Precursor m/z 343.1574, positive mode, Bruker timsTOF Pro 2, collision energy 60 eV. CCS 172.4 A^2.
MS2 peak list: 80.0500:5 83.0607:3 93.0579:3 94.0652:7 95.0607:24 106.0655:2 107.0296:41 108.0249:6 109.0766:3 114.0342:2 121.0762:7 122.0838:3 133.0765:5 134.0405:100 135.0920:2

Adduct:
[M+H]+
Monoisotopic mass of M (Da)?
342.1492
Formula, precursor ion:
C18H20FN4O2+
Main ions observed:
134.0405 C8H5FN+, 133.0765 C8H9N2+, 121.0762 C7H9N2+, 107.0296 C7H4F+, 95.0607 C5H7N2+, 94.0652 C6H8N+, 80.0500 C5H6N+
Which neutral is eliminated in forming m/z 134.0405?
C10H15N3O2
What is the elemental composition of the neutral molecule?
C18H19FN4O2
Contained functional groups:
amide; nitrile; benzene ring; pyrazole; aryl fluoride
Deduced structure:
Cn1cc(C2OCCCC2C(=O)NCc2ccc(C#N)c(F)c2)cn1
